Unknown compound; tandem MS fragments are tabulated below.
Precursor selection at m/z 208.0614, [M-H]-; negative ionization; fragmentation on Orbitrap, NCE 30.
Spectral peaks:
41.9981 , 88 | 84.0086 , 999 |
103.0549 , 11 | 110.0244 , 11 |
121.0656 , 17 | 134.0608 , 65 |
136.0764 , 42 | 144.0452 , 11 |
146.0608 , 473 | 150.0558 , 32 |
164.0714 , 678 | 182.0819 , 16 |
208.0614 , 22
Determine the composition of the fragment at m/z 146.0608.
C9H8NO-
Molecular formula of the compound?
C10H11NO4
Best-matching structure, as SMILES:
O=C(O)CN1C(=O)C2CC=CCC2C1=O
